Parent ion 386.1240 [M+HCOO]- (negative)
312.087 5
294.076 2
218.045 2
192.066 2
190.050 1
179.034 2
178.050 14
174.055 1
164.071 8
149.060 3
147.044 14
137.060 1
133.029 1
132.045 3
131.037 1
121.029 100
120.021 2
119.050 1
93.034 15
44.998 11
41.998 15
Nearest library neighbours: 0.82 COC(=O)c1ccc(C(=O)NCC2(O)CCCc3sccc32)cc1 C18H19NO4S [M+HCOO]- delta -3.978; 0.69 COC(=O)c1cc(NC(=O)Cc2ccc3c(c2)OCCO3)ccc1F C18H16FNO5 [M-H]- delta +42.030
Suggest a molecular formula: C19H19NO5
Notable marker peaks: 41.998 = cyanate
Calculate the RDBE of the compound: 11
What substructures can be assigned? ester, amide, alcohol, methoxy, benzene ring
Inferred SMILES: COC(=O)c1ccc(C(=O)NCC2(O)CCOc3ccccc32)cc1
Instrument: Orbitrap ID-X
Collision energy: 60% (normalized)
